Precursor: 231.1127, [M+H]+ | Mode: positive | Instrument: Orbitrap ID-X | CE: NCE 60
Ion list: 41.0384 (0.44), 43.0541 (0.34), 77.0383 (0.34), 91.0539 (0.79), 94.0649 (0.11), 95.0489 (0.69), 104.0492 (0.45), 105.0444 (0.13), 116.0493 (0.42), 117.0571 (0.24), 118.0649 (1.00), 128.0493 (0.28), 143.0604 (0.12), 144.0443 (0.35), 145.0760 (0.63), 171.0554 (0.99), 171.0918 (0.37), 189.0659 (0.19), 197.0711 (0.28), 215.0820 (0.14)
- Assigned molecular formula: C13H14N2O2
- Report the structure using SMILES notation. CC(C)c1nn(-c2ccccc2)cc1C(=O)O
